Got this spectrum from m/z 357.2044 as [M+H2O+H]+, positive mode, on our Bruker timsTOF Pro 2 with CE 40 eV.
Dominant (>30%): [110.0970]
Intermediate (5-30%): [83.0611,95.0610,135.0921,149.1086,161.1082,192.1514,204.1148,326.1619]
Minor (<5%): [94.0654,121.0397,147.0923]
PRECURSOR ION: C18H25N6O2+
FORMULA: C18H22N6O
GROUPS: amide; tertiary amine; nitrile; pyridine; piperidine; imidazole
SMILES: CN1CCCC(CNC(=O)c2ccc(C#N)cn2)C1c1cncn1C
